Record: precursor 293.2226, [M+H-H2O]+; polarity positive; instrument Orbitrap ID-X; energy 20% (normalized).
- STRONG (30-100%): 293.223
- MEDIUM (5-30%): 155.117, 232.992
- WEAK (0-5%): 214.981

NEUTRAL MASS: 310.2256
PRECURSOR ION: C17H29N2O2+
FRAGMENTS: 155.117 C8H15N2O+
FORMULA: C17H30N2O3
RDBE: 4
GROUPS: amide, ketone, alcohol
SMILES: CCCCCC(O)CCC(=O)NNC1=CC(=O)CC(C)(C)C1
